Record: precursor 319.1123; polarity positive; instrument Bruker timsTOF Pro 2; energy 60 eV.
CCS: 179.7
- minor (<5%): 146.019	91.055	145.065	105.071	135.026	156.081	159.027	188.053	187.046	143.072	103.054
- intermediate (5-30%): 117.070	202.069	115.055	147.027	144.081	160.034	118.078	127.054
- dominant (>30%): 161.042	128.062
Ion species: [M+H]+. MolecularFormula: C16H18N2O3S. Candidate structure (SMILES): COC(=O)CNC(=O)Cc1sc(C)nc1-c1ccc(C)cc1.
